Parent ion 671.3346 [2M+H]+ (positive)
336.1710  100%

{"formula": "C20H21N3O2", "fragments": "336.1710 C20H22N3O2+", "instrument": "Bruker timsTOF Pro 2", "collision_energy": "20 eV", "ccs": "243.7"}
